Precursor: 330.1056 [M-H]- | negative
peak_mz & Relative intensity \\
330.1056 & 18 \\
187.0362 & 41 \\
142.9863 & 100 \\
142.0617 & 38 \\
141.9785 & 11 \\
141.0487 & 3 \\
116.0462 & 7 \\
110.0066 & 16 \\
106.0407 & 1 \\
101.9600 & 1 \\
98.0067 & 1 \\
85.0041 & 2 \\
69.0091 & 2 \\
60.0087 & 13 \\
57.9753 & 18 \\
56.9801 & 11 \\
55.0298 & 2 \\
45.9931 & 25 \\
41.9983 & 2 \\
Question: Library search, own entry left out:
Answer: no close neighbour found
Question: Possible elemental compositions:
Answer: C20H14FN3O (+2.4 ppm), C12H21N5O2S2 (-2.4 ppm), C19H19ClFNO (-3.2 ppm), C12H13N9O3 (-3.8 ppm), C12H24ClFNO4P (+4.0 ppm); 34 CHNOPSFCl formulas within 5 ppm
Question: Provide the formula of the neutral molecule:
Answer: C12H21N5O2S2
Question: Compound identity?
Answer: Axid Ar
Question: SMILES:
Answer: CNC(=C[N+](=O)[O-])NCCSCc1csc(CN(C)C)n1
Question: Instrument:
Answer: Orbitrap ID-X, MSn scans merged into one pseudo-MS2
Question: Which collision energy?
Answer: stepped or merged NCE 15/20/40/60
